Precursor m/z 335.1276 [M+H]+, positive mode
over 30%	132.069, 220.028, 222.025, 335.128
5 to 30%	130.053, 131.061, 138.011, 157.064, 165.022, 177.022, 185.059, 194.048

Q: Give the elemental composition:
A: C16H19ClN4O2
Q: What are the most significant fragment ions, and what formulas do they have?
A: 220.028 C10H7ClN3O+, 194.048 C9H9ClN3+, 177.022 C9H6ClN2+
Q: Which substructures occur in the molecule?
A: alcohol, urea, benzene ring, pyrazole, aryl chloride
Q: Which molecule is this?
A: 3-[1-(2-chlorophenyl)-1H-pyrazol-4-yl]-1-(4-hydroxycyclohexyl)urea
Q: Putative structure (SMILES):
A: O=C(Nc1cnn(-c2ccccc2Cl)c1)NC1CCC(O)CC1
Q: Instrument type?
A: Bruker timsTOF Pro 2
Q: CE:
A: stepped 20/40/60 eV
Q: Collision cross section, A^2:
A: 188.6
